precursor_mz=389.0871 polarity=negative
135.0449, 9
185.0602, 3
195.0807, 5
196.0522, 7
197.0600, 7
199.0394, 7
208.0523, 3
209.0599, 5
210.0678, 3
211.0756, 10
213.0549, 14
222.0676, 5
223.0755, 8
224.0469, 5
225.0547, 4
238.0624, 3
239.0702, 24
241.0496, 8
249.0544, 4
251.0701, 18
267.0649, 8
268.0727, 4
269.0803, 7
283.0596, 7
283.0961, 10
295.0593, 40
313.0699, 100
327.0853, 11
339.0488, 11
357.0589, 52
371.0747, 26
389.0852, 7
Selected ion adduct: [M-H]-. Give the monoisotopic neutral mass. 390.0951. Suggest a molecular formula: C19H18O9. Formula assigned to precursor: C19H17O9-. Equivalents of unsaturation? 11. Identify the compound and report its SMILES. C(OC)c1c(O)c(C(=O)O)c(C)c2c1OC(=O)c1c(C)cc(O)c(CO)c1O2. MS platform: Orbitrap ID-X. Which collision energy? stepped or merged NCE 20/30/60.
